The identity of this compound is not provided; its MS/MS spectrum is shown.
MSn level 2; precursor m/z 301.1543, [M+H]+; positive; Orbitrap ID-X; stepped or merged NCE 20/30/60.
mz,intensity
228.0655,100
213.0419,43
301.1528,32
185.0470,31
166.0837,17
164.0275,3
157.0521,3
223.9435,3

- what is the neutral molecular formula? C17H20N2O3
- Enter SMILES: CCN(CC)C(=O)c1cccnc1Oc1ccccc1OC
